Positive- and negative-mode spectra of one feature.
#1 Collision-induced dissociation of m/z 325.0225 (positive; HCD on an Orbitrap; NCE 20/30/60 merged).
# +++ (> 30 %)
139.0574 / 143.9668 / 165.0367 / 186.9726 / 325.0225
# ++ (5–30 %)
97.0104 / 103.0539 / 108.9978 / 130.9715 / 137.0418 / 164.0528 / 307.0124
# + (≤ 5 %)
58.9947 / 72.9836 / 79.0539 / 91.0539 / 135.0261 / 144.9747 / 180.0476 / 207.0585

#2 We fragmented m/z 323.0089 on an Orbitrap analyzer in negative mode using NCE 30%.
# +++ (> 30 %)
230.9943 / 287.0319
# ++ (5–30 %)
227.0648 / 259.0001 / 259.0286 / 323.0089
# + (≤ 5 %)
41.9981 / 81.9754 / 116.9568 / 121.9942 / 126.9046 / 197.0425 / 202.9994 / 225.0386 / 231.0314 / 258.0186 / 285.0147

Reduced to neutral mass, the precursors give 324.0152 from 325.0225 as [M+H]+; 324.0162 from 323.0089 as [M-H]-.
- Which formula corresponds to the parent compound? C14H13ClN2OS2
- Assigned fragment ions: from the [M-H]- precursor, 287.0319 C14H11N2OS2-; 259.0001 C12H7N2OS2-; 116.9568 C4H2ClS-
- Compound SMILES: O=C(NN=Cc1ccc(Cl)s1)c1csc2c1CCCC2
